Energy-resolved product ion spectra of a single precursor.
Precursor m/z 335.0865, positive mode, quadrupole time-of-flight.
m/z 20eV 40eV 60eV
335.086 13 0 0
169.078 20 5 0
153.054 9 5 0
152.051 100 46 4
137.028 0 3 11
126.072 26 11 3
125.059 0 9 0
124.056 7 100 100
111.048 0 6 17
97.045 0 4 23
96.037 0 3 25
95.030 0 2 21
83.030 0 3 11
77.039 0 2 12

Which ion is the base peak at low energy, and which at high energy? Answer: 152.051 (C8H7FNO+) and 124.056 (C7H7FN+), respectively.
Q: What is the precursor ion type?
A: [M+H]+
Q: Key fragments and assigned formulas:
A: 169.078 C8H10FN2O+, 152.051 C8H7FNO+, 126.072 C7H9FN+, 124.056 C7H7FN+, 97.045 C6H6F+, 96.037 C6H5F+, 95.030 C6H4F+, 77.039 C6H5+
Q: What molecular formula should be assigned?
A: C16H15FN2O3S
Q: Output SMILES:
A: CN(C(=O)NC1CS(=O)(=O)c2ccccc21)c1ccc(F)cc1
